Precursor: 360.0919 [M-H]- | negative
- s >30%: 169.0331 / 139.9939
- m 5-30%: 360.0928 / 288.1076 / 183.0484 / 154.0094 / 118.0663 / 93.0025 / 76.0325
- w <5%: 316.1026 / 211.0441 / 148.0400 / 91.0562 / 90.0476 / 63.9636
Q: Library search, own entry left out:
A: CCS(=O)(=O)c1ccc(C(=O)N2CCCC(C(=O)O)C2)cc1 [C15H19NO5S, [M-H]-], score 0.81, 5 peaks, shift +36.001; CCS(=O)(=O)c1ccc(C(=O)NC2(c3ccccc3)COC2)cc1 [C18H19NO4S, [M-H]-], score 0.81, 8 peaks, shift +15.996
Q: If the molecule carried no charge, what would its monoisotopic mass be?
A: 361.0984
Q: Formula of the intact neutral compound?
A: C18H19NO5S
Q: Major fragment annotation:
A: 169.0331 C8H9O2S-; 139.9939 C6H4O2S-; 93.0025 C2H5O2S-
Q: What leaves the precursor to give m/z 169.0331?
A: C10H9NO3
Q: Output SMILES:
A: CCS(=O)(=O)c1ccc(C(=O)N(CC(=O)O)Cc2ccccc2)cc1
Q: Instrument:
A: Bruker timsTOF Pro 2
Q: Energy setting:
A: stepped 20/40/60 eV
Q: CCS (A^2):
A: 189.8
